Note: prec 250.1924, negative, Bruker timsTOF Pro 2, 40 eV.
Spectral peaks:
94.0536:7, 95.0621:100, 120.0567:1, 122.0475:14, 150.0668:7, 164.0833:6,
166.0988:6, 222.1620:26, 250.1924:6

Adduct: [M-H]-
Formula: C14H25N3O
Smiles: CCC(CC)CN(CC)C(=O)c1nc(C)[nH]c1C
